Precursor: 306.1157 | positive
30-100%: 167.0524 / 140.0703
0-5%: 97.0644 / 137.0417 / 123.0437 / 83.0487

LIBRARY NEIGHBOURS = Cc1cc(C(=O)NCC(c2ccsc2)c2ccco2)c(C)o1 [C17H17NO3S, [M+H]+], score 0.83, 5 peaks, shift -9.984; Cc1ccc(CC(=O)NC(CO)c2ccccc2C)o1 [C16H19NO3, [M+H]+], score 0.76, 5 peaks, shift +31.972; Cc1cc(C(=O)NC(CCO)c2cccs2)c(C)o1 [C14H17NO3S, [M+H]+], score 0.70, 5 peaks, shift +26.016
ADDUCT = [M+H]+
CANDIDATE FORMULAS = C16H19NO3S (-0.5 ppm), C10H18F3NO6 (-0.7 ppm), C8H21ClFN5O2S (-1.4 ppm), C16H17ClFN3 (-3.5 ppm); 20 CHNOPSFCl formulas within 5 ppm
FORMULA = C16H19NO3S
RDBE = 8
GROUPS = amide, furan, thiophene
SMILES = Cc1cc(C(=O)NC2(c3cccs3)CCOCC2)c(C)o1
INSTRUMENT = Orbitrap ID-X
COLLISION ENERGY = NCE 15
